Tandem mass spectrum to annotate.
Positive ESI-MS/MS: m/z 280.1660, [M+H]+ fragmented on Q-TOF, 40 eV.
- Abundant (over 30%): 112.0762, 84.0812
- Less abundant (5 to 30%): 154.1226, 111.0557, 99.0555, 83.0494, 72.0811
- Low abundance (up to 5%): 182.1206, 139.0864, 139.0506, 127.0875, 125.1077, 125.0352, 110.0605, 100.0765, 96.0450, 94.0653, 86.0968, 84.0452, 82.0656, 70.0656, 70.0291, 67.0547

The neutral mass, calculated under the [M+H]+ assumption, is 280.1660 - 1.0073 = 279.1587 Da.
Within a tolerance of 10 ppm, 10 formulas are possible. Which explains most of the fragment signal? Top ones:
C14H21N3O3 +1.5 ppm, 99%
C9H22ClN7O +4.6 ppm, 84%
C8H22N7O2P +5.2 ppm, 97%
Tie-break: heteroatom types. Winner C14H21N3O3 (+1.5 ppm, RDBE 6); runner-up C8H22N7O2P needs more element kinds.
Assign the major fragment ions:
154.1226 C9H16NO+, loss of C5H6N2O2
112.0762 C6H10NO+, loss of C8H12N2O2
111.0557 C5H7N2O+, loss of C9H15NO2
99.0555 C4H7N2O+, loss of C10H15NO2
84.0812 C5H10N+, loss of C9H12N2O3
83.0494 C5H7O+, loss of C9H15N3O2
72.0811 C4H10N+, loss of C10H12N2O3
Fragment-to-structure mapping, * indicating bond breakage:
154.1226 *CN(CC1CCOC1)C1CC1
111.0557 *NC(=O)CN(*)C1CC1
99.0555 *Nc1cc(C)on1
84.0812 *CN(C*)C1CC1
Solution: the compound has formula C14H21N3O3 and SMILES Cc1cc(NC(=O)CN(CC2CCOC2)C2CC2)no1.
